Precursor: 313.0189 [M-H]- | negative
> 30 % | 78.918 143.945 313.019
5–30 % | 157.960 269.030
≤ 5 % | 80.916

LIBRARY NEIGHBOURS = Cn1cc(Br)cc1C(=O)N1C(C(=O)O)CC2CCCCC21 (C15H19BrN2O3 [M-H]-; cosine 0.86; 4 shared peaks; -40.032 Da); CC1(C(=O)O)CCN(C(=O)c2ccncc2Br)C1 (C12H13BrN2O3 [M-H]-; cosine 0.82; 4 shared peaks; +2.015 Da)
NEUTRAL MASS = 314.0266
FORMULA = C12H15BrN2O3
NEUTRAL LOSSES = CO2 (carbon dioxide) to 269.030
DIAGNOSTIC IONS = 78.918 = bromide
SMILES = Cn1cc(Br)cc1C(=O)N1CCC(C(=O)O)CC1
NAME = 1-(4-bromo-1-methyl-1H-pyrrole-2-carbonyl)piperidine-4-carboxylic acid
INSTRUMENT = Bruker timsTOF Pro 2
COLLISION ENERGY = stepped 20/40/60 eV
CCS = 180.1
